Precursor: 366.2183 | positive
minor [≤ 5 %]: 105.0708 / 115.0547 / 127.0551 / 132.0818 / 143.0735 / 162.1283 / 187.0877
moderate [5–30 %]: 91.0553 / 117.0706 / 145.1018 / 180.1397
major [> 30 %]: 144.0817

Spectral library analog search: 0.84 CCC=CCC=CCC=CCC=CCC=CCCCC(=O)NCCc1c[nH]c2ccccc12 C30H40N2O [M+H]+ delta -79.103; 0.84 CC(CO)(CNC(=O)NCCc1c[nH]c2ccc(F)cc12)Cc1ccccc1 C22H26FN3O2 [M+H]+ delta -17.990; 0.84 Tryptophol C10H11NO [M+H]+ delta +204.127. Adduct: [M+H]+. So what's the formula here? C22H27N3O2. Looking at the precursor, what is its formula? C22H28N3O2+. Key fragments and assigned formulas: 145.1018 C11H13+; 144.0817 C10H10N+; 91.0553 C7H7+. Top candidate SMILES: c1cccc(CC(C)(CO)CNC(=O)NCCc2c[nH]c3ccccc23)c1. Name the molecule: 1-(2-benzyl-3-hydroxy-2-methylpropyl)-3-[2-(1H-indol-3-yl)ethyl]urea. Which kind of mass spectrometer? Bruker timsTOF Pro 2. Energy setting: 40 eV. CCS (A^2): 180.5.
